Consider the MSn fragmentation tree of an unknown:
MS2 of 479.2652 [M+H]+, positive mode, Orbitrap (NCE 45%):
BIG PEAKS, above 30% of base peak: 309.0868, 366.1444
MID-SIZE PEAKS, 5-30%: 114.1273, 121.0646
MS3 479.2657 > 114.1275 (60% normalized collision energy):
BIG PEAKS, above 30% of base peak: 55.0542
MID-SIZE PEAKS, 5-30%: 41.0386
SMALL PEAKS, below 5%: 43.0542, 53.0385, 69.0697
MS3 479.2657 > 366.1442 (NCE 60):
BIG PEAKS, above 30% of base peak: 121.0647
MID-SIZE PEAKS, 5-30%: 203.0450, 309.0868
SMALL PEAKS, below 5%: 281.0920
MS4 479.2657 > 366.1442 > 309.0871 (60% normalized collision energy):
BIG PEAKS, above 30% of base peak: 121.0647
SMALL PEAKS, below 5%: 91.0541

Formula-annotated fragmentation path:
C27H35N4O4+ -(C20H19N3O4)-> C7H16N+
C27H35N4O4+ -(C7H15N)-> C20H20N3O4+ -(C3H7N)-> C17H13N2O4+
Formula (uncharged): C27H34N4O4. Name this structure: N-(3-(2-ethylpiperidin-1-yl)propyl)-3-(4-methoxybenzyl)-2,4-dioxo-1,2,3,4-tetrahydroquinazoline-7-carboxamide. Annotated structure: CCC1CCCCN1CCCNC(=O)c1ccc2c(=O)n(Cc3ccc(OC)cc3)c(=O)[nH]c2c1.
